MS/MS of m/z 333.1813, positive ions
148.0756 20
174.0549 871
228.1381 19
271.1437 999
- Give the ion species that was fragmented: [M+H]+
- Formulas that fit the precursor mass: C18H30ClFS (-0.2 ppm), C18H24N2O4 (+1.3 ppm), C14H28F3O3P (+3.6 ppm); 18 CHNOPSFCl formulas within 5 ppm
- Formula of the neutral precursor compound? C18H24N2O4
- Please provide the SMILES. COc1ccc2cc(C(=O)NCC3(OCCO)CCCC3)[nH]c2c1
- Instrument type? Orbitrap ID-X
- CE: NCE 20%
